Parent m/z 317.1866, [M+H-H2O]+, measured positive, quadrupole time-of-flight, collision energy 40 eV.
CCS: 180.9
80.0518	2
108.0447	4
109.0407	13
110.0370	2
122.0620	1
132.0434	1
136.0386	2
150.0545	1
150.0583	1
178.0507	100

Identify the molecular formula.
C18H26N2O4
Assign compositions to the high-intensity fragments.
178.0507 C9H8NO3+; 108.0447 C6H6NO+
Elucidated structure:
CC(=O)Nc1ccc(O)c(C(=O)NCC(C)(C)C2(O)CCCC2)c1
